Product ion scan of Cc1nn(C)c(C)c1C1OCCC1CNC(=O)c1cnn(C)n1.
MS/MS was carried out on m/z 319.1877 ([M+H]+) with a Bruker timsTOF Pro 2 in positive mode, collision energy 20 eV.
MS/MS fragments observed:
83.0495	100
110.0352	6
111.0921	12
139.0618	15
181.1340	40
193.1342	62
209.1033	76
319.1874	6
Collision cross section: 173.4
